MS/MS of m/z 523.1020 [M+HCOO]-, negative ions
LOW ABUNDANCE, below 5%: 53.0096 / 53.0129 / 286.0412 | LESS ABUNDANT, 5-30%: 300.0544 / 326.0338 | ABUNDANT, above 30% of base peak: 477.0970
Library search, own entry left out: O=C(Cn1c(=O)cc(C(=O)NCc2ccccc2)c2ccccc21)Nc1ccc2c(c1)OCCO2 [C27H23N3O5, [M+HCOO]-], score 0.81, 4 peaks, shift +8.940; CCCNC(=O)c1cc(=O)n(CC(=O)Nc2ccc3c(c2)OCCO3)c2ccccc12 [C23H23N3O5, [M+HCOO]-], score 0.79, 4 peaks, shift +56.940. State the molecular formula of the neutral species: C24H19ClN4O5. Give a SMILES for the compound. O=C(Cn1c(=O)n(Cc2ccc(Cl)cc2)c(=O)c2ncccc21)Nc1ccc2c(c1)OCCO2. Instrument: Orbitrap ID-X. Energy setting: NCE 15.
